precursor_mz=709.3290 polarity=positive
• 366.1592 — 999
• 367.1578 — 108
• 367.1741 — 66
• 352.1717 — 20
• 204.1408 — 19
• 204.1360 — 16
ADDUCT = [2M+Na]+
NEUTRAL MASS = 343.1696
FORMULA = C19H22FN3O2
SMILES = O=C(NC1CN(Cc2ccccc2)CCC1CO)c1ccc(F)cn1
INSTRUMENT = Bruker timsTOF Pro 2
COLLISION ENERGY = 60 eV
CCS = 265.8
